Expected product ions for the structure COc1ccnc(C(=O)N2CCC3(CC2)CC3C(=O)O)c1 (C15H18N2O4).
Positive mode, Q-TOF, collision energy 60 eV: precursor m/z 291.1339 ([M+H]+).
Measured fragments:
76.0184:3 77.0386:4 78.0338:8 93.0211:25 108.0446:100
Collision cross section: 162.3
